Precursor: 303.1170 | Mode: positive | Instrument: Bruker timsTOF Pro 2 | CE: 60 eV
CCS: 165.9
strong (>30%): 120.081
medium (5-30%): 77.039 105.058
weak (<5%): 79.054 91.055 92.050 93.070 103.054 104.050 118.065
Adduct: [M+H]+
Formula: C16H18N2O2S
Smiles: O=S(=O)(c1ccccc1)N1CCN(c2ccccc2)CC1
Name: 1-(benzenesulfonyl)-4-phenylpiperazine
